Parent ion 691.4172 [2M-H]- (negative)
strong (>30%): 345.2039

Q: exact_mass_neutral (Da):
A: 346.2117
Q: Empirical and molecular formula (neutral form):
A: C17H26N6O2
Q: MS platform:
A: Bruker timsTOF Pro 2
Q: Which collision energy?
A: 40 eV
Q: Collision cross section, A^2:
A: 270.9
